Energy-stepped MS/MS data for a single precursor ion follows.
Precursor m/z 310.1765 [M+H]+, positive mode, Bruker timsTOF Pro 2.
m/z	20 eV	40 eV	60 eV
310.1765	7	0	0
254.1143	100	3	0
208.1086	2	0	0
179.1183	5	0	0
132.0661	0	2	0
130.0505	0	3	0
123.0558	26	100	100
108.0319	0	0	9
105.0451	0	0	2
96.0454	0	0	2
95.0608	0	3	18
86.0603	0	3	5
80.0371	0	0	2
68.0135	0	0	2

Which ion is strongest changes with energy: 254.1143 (C11H16N3O4+) at the low end, 123.0558 (C6H7N2O+) at the high end.
1. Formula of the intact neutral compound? C15H23N3O4
2. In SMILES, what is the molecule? CCc1c(C(=O)N2CCOC(C(=O)O)C2)cnn1C(C)(C)C
